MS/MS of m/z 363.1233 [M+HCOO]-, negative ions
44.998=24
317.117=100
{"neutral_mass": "318.1247", "formula": "C16H19ClN4O", "fragments": "317.117 C16H18ClN4O-", "instrument": "Orbitrap ID-X", "collision_energy": "NCE 15%"}
